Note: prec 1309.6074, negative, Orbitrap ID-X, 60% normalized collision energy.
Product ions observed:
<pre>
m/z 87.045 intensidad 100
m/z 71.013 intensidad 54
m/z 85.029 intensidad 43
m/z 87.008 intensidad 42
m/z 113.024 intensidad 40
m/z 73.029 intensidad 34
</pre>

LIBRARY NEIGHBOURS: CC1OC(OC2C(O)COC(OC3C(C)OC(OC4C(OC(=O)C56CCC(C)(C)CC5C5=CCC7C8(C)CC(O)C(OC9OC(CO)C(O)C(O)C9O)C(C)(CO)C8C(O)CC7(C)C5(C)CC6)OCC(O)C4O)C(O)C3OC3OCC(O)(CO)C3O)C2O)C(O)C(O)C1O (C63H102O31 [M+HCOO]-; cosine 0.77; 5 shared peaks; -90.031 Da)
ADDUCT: [M+HCOO]-
NEUTRAL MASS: 1264.6088
FORMULA: C60H96O28
PRECURSOR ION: C61H97O30-
FRAGMENTS: 87.045 C4H7O2-, 85.029 C4H5O2-, 71.013 C3H3O2-
RDBE: 13
CLASS: Prenol lipids / Terpene glycosides
SMILES: O1C(OC2C(C)OC(OC3CCC4(C)C(CCC5(C)C4CC=C4C6CC(C)(C)C(OC(C)=O)C(OC(=O)C(C)C)C6(CO)C(O)C(O)C45C)C3(C)C)C(O)C2O)C(O)C(OC2OC(CO)C(O)C(O)C2OC2OC(CO)C(O)C(O)C2O)C(O)C1C(=O)O
